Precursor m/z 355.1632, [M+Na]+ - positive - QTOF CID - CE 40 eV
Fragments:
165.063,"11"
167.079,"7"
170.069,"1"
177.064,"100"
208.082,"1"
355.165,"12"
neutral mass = 332.1736
precursor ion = C18H24N2NaO4+
fragments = 177.064 C7H10N2NaO2+, 167.079 C6H12N2NaO2+, 165.063 C6H10N2NaO2+
formula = C18H24N2O4
smiles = COC1CC(C(N)=O)N(C(=O)COc2ccc3c(c2)CCCC3)C1
